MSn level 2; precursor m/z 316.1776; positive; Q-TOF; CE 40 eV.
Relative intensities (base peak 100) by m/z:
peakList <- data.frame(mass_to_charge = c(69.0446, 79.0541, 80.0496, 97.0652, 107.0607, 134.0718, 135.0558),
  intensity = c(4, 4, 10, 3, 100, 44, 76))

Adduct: [M+H]+
Neutral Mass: 315.1695
Precursor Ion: C16H22N5O2+
Fragments: 135.0558 C7H7N2O+, 134.0718 C7H8N3+, 107.0607 C6H7N2+, 80.0496 C5H6N+, 79.0541 C6H7+, 69.0446 C3H5N2+
Formula: C16H21N5O2
Rdbe: 9
Groups: amide, alcohol, aniline nitrogen, pyridine, imidazole
Smiles: CNc1ccc(C(=O)NC2CC(Cn3ccnc3)CC2O)nc1
